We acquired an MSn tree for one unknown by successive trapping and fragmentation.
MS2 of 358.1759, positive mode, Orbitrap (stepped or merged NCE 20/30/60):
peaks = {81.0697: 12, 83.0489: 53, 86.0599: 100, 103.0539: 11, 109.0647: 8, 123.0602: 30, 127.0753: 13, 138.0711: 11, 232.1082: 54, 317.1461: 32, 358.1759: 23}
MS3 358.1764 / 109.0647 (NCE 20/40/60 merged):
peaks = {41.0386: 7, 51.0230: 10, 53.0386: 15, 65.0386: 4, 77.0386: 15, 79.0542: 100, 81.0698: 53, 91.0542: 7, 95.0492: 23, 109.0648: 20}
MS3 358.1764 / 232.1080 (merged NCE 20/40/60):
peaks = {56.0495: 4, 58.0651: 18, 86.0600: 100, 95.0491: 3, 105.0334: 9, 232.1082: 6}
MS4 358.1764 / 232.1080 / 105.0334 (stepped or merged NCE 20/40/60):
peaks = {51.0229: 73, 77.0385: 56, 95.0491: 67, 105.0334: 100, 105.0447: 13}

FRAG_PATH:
C19H24N3O4+, minus C12H15N3O3 gives C7H9O+
C19H24N3O4+, minus C7H10O2 gives C12H14N3O2+, minus C5H9N3O gives C7H5O+
ADDUCT	[M+H]+
FORMULA	C19H23N3O4
SMILES	O=C(CCC1CCOC1)N1CCOCC1c1noc(-c2ccccc2)n1
